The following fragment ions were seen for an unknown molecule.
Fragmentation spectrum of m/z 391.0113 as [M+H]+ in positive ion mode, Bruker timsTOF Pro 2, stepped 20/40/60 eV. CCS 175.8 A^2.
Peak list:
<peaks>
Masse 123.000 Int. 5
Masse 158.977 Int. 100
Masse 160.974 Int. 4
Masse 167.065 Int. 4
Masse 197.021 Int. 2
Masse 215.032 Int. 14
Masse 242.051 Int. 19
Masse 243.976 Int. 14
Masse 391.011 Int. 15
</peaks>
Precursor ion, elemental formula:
C15H17Cl2N2O2S2+
Anyone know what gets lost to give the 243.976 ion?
C5H9NO2S
Chemical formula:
C15H16Cl2N2O2S2
Which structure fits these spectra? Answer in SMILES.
O=S(=O)(Cc1c(Cl)cccc1Cl)N1CCCCC1c1nccs1
